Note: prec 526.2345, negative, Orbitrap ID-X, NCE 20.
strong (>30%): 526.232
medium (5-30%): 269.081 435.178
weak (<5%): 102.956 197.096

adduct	[M-H]-
formula	C31H33N3O5
precursor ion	C31H32N3O5-
rdbe	17
smiles	N1(CCCN2CCOCC2)C(=O)C(=O)C(=C(O)c2ccc(OCc3ccccc3)c(C)c2)C1c1ccncc1
